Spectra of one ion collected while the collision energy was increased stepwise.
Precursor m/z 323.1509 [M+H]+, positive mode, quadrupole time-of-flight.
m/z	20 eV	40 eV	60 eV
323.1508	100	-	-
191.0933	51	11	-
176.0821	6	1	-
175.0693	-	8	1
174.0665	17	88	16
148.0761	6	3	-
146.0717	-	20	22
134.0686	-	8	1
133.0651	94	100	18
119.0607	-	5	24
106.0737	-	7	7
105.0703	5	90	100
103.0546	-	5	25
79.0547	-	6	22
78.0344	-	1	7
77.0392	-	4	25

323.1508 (C18H19N4O2+) dominates at low energy and 105.0703 (C8H9+) at high energy.
fragments: 191.0933 C9H11N4O+, 174.0665 C9H8N3O+, 146.0717 C8H8N3+, 133.0651 C9H9O+, 105.0703 C8H9+, 103.0546 C8H7+, 79.0547 C6H7+, 77.0392 C6H5+
formula: C18H18N4O2
smiles: Cc1cc2ncc(C(=O)NC3CCOc4ccccc43)c(C)n2n1
